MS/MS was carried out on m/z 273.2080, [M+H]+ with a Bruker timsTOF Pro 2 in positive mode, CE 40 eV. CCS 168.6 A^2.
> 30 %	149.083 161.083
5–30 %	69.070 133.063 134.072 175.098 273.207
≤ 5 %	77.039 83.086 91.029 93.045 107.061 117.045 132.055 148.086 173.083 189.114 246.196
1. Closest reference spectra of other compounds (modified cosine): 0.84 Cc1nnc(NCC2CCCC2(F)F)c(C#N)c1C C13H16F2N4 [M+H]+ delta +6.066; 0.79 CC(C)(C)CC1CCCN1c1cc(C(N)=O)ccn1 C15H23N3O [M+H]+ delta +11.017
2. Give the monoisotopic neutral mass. 272.2001
3. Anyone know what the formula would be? C16H24N4
4. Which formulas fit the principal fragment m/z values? 175.098 C9H11N4+; 161.083 C8H9N4+; 149.083 C7H9N4+; 134.072 C7H8N3+; 133.063 C7H7N3+
5. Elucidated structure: CCCC1CCCN(c2nnc(C)c(C)c2C#N)CC1
